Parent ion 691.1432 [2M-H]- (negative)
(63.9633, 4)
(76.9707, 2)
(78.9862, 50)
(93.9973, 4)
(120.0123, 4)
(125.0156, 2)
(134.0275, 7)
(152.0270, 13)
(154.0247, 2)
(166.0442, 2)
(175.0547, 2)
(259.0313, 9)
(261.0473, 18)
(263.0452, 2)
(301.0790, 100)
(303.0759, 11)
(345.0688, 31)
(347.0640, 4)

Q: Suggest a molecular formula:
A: C14H19ClN2O4S
Q: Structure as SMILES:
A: CC1CN(Cc2c(Cl)cccc2C(=O)O)CCN1S(C)(=O)=O
Q: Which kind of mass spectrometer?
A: Bruker timsTOF Pro 2
Q: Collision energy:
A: 60 eV
Q: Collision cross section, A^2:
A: 245.9
